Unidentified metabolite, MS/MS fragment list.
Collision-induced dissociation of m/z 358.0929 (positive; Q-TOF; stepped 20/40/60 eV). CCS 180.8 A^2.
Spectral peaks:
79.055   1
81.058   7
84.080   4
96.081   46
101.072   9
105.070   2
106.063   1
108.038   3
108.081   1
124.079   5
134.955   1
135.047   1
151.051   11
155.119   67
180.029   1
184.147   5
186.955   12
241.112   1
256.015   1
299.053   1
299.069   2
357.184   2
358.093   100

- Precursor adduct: [M+H]+
- Base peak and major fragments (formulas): 186.955 C7H5BrF+, 155.119 C8H15N2O+, 96.081 C6H10N+
- State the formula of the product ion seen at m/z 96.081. C6H10N+
- Anything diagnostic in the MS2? 84.080 = tetrahydropyridinium (piperidine type)
- So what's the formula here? C15H21BrFN3O
- SMILES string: CNC(=O)CN1CCC(NCc2ccc(Br)cc2F)CC1
